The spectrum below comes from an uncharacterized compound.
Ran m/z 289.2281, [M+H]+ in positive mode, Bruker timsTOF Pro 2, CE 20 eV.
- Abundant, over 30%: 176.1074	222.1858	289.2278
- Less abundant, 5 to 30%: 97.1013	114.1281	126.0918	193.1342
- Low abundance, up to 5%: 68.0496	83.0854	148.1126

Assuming [M+H]+, subtracting the adduct gives 289.2281 - 1.0073 = 288.2208 Da for the neutral.
Tolerance 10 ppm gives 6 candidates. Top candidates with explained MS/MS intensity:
C15H29FN2O2 -1.7 ppm, 28%
C18H28N2O +2.3 ppm, 100%
C16H33O2P -3.4 ppm, 6%
C11H25FN8 +7.6 ppm, 20%
C15H32N2OS -9.4 ppm, 28%
Best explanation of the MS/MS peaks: C18H28N2O (+2.3 ppm, RDBE 6).
Taking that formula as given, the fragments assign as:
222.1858 C14H24NO+, loss of C4H5N
193.1342 C11H17N2O+, loss of C7H12
176.1074 C11H14NO+, loss of C7H15N
126.0918 C7H12NO+, loss of C11H17N
114.1281 C7H16N+, loss of C11H13NO
Matched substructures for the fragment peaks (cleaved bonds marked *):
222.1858 *C1CCC(C(=O)NC2CCCCC2C)CC1
193.1342 *NC(=O)C1CCC(n2cccc2)CC1
176.1074 *C(=O)C1CCC(n2cccc2)CC1
114.1281 *NC1CCCCC1C
So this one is N-(2-methylcyclohexyl)-4-(1H-pyrrol-1-yl)cyclohexane-1-carboxamide, C18H28N2O, with SMILES CC1CCCCC1NC(=O)C1CCC(n2cccc2)CC1.
Record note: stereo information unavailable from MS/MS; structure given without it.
